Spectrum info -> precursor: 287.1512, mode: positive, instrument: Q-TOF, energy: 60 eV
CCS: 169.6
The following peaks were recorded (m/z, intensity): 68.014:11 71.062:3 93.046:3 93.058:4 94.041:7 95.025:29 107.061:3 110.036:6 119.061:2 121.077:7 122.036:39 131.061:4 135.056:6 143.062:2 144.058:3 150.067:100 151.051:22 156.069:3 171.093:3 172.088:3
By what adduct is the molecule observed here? [M+H]+. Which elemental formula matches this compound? C15H18N4O2. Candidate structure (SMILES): CCN(C(=O)c1cc2n(n1)CCCO2)c1cccnc1C.
